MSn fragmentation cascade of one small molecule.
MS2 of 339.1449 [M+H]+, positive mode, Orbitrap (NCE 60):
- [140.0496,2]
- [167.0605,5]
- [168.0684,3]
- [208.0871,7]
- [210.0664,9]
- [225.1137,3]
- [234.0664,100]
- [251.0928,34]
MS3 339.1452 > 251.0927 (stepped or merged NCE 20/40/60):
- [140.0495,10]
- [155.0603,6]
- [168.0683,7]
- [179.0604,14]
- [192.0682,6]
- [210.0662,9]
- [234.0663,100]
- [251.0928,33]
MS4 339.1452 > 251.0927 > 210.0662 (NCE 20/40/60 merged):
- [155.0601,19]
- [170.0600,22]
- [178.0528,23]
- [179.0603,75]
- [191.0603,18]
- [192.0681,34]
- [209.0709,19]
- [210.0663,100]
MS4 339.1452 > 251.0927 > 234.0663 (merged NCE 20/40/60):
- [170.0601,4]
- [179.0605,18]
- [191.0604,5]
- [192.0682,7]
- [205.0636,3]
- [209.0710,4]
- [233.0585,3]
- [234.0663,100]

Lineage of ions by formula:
C18H19N4O3+ -(C4H8O2)-> C14H11N4O+ -(C2H3N)-> C12H8N3O+
C18H19N4O3+ -(C4H8O2)-> C14H11N4O+ -(H3N)-> C14H8N3O+
What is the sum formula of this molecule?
C18H18N4O3
Annotation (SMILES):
Cc1nn(-c2ccccc2)c2ncc(NC(=O)C3(O)CCOC3)cc12
